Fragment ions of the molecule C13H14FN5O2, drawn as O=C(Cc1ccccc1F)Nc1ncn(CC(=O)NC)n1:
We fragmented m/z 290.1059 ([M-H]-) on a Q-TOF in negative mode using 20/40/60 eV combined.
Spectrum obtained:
89.040 (I=3) "C7H5-"
109.015 (I=8) "C3HN4O-"
109.046 (I=77) "C7H6F-"
123.031 (I=23) "C4H3N4O-"
132.046 (I=100) "C8H6NO-"
135.024 (I=3)
135.026 (I=5) "C8H4FO-"
157.041 (I=58)
177.045 (I=7)
180.053 (I=100) "C6H6N5O2-"
199.061 (I=10) "C10H7N4O-"
213.077 (I=7) "C11H9N4O-"
270.099 (I=60) "C13H12N5O2-"
290.105 (I=29) "C13H13FN5O2-"
